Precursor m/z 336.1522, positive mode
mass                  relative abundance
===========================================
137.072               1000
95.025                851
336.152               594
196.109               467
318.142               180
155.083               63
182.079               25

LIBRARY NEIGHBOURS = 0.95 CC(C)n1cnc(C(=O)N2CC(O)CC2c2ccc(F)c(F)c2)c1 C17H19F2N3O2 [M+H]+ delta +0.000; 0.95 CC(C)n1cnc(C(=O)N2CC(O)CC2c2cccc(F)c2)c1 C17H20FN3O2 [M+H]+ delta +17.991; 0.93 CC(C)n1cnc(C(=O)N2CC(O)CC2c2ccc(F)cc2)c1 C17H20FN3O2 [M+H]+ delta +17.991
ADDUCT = [M+H]+
FORMULA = C17H19F2N3O2
FRAGMENTS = 318.142 C17H18F2N3O+, 196.109 C9H14N3O2+
NEUTRAL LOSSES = H2O (water) to 318.142
SMILES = CC(C)n1cnc(C(=O)N2CC(O)CC2c2cc(F)ccc2F)c1
INSTRUMENT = Bruker timsTOF Pro 2
COLLISION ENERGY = stepped 20/40/60 eV
CCS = 174.5
